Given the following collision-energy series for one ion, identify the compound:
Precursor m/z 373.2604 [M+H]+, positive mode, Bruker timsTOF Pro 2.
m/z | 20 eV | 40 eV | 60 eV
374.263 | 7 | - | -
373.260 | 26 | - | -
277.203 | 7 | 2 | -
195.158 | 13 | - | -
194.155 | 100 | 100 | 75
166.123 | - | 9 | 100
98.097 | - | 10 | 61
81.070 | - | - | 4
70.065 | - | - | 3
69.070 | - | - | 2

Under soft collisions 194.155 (C12H20NO+) leads; under hard collisions 166.123 (C10H16NO+) leads.
FORMULA	C21H32N4O2
SMILES	O=C(CC1CCC1)Nc1cnn(CC2CCCCN2C(=O)CC2CCC2)c1
